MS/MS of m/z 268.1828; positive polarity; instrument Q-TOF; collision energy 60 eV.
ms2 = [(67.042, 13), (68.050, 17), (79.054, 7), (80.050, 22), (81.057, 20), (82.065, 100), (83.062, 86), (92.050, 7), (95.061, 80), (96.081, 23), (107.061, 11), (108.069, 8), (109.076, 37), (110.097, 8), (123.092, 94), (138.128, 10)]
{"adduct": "[M+H]+", "neutral_mass": "267.1747", "candidate_formulas": "C11H23F2N3O2 (-1.2 ppm), C14H22FN3O (+3.1 ppm), C14H25N3S (-5.2 ppm), C17H21N3 (+7.4 ppm), C11H26FN3OS (-9.5 ppm); 10 CHNOPSFCl formulas within 10 ppm", "formula": "C14H22FN3O", "fragments": "109.076 C6H9N2+; 83.062 C4H7N2+; 82.065 C5H8N+", "smiles": "Cn1cc(C(C)(C)C(=O)N2CCCC(C)(F)C2)cn1"}
